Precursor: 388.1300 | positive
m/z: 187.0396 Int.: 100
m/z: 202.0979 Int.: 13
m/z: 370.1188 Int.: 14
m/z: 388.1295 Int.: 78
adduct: [M+H]+
neutral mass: 387.1219
candidate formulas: C14H24ClF6NS (+1.3 ppm), C22H17N3O4 (+2.1 ppm), C13H16F3N9S (+6.7 ppm), C11H20ClF6N5O (-8.6 ppm), C12H27ClN5O3PS (-8.7 ppm); 128 CHNOPSFCl formulas within 10 ppm
formula: C22H17N3O4
fragments: 370.1188 C22H16N3O3+; 202.0979 C11H12N3O+; 187.0396 C11H7O3+
smiles: c1ccc(NC(=O)c2c(C)c3ccccc3oc2=O)cc1-c1nc(C)cc(=O)[nH]1
instrument: Bruker timsTOF Pro 2
collision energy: 20 eV
ccs: 196.3
